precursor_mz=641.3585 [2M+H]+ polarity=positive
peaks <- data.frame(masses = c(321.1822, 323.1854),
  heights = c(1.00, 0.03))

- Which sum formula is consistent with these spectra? C18H20N6
- Which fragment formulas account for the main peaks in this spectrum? 321.1822 C18H21N6+
- MS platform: Bruker timsTOF Pro 2
- CE: 20 eV
- Collision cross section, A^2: 259.9
